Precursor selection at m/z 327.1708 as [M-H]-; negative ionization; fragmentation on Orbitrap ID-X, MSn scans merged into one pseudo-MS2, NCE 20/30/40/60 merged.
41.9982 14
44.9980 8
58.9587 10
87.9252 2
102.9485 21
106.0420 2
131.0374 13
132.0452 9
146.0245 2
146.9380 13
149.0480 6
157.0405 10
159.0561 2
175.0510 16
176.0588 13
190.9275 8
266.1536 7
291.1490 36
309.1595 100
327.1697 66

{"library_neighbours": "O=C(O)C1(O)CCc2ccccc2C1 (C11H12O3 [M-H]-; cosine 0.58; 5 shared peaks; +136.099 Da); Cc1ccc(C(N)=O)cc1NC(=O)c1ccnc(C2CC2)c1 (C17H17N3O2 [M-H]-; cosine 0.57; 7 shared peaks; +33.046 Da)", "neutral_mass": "328.1787", "candidate_formulas": "C11H28N4O5S (+0.1 ppm), C17H26F2N2S (-1.2 ppm), C19H24N2O3 (-1.9 ppm), C19H27ClF2 (+3.5 ppm), C12H29FN4OS2 (+4.2 ppm); 19 CHNOPSFCl formulas within 5 ppm", "formula": "C19H24N2O3", "fragments": "309.1595 C19H21N2O2-, 291.1490 C19H19N2O-, 176.0588 C9H8N2O2-, 175.0510 C9H7N2O2-, 157.0405 C9H5N2O-, 132.0452 C8H6NO-, 131.0374 C8H5NO-, 41.9982 CNO-", "diagnostic_ions": "41.9982 = cyanate", "smiles": "CC(CCc1ccccc1)NCC(O)c1ccc(O)c(C(N)=O)c1", "name": "labetalol"}
